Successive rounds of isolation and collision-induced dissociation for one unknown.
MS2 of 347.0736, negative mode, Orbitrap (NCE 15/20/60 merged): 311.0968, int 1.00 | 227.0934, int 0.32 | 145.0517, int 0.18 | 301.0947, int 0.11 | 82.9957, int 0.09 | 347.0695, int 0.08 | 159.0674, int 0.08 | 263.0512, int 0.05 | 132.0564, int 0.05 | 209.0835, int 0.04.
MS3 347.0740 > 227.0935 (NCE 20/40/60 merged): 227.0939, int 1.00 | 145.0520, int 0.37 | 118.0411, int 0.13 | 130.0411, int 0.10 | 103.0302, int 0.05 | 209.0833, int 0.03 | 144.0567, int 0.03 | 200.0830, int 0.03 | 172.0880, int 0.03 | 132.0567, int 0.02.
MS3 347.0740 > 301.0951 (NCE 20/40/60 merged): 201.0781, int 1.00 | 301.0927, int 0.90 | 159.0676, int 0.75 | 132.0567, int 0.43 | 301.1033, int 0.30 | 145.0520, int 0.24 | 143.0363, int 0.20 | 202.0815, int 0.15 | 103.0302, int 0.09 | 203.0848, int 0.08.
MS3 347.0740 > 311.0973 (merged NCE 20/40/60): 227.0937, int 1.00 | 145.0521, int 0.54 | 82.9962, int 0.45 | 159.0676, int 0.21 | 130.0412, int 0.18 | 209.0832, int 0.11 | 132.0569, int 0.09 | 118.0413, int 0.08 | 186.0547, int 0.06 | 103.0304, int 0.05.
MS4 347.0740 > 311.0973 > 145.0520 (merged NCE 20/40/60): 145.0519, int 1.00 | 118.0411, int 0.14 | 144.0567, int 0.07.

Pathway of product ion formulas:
C16H16ClN4OS- -(C4H5ClS)-> C12H11N4O-
C16H16ClN4OS- -(ClH)-> C16H15N4OS- -(C9H10OS)-> C7H5N4-
Ionization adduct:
[M+Cl]-
Composition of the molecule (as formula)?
C16H16N4OS
Which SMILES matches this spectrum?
C(O)(CNc1ncnc2ncccc12)(c1cccs1)C1CC1
